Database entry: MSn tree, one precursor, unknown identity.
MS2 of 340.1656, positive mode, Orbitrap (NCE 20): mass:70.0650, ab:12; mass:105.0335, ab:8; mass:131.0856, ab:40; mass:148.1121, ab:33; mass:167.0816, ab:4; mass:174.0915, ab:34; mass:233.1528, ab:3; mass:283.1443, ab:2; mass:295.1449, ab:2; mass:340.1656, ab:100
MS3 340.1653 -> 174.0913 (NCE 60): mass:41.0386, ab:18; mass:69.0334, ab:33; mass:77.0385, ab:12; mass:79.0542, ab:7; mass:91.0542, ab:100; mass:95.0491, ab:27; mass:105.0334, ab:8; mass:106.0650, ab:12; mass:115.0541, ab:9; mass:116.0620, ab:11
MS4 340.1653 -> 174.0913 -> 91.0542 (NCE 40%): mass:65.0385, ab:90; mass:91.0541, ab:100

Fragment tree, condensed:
C19H22N3O3+ -(C8H10N2O2)-> C11H12NO+ -(C4H5NO)-> C7H7+
1. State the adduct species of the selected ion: [M+H]+
2. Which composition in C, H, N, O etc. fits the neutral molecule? C19H21N3O3
3. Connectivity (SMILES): NC(=O)COc1ccc(NC(=O)N2CCCC2c2ccccc2)cc1
